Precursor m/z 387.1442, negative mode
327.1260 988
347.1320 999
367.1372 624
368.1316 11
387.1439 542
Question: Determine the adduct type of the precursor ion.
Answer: [M-H]-
Question: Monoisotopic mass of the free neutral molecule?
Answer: 388.1511
Question: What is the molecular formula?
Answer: C20H19F3N4O
Question: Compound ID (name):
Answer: rac-(1R,2R)-N-(4-{imidazo[1,2-a]pyrimidin-2-yl}phenyl)-2-(trifluoromethyl)cyclohexane-1-carboxamide
Question: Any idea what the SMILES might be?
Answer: O=C(Nc1ccc(-c2cn3cccnc3n2)cc1)C1CCCCC1C(F)(F)F
Question: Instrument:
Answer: Bruker timsTOF Pro 2
Question: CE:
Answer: 20 eV
Question: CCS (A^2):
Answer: 198.1
